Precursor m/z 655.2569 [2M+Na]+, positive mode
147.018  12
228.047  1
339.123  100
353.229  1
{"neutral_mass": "316.1336", "formula": "C16H17FN4O2", "instrument": "Bruker timsTOF Pro 2", "collision_energy": "60 eV", "ccs": "259.7"}
